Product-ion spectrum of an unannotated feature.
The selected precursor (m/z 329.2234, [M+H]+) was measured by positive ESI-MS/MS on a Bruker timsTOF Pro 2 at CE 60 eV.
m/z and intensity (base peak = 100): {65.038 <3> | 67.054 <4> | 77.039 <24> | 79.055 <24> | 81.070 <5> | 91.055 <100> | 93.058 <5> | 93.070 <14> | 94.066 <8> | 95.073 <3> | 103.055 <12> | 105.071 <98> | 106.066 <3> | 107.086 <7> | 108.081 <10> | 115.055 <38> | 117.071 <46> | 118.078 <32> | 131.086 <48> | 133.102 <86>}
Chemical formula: C20H28N2O2. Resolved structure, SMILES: Cc1cccc(C(C)NC(=O)NCC23CC2COC32CCC2)c1C.
